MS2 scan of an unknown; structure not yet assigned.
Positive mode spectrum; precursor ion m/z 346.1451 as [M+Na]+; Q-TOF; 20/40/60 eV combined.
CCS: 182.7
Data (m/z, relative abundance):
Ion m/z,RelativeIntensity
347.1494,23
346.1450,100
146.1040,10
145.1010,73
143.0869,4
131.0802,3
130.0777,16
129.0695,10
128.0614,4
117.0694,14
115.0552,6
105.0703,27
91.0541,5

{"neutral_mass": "323.1555", "precursor_ion": "C17H25NNaO3S+", "fragments": "145.1010 C11H13+, 130.0777 C10H10+, 105.0703 C8H9+", "diagnostic_ions": "91.0541 = benzyl/tropylium", "formula": "C17H25NO3S", "rdbe": "6", "groups": "sulfonamide, benzene ring", "smiles": "C1CC(CS(=O)(=O)NC(c2ccccc2C)C2CC2)CCO1", "name": "N-[cyclopropyl(2-methylphenyl)methyl]-1-(oxan-4-yl)methanesulfonamide"}
